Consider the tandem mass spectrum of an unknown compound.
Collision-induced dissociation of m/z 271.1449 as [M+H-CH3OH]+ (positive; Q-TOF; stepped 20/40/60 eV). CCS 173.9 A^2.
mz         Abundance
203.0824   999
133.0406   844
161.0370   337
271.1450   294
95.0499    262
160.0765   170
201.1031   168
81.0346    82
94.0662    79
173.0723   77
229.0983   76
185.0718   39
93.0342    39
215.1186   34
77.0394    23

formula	C17H22N2O3
rdbe	8
groups	methoxy; benzene ring
smiles	C1(C(C)(OC)c2nc(-c3ccc(OC(C)C)cc3)no2)CC1
name	5-(1-cyclopropyl-1-methoxyethyl)-3-[4-(propan-2-yloxy)phenyl]-1,2,4-oxadiazole
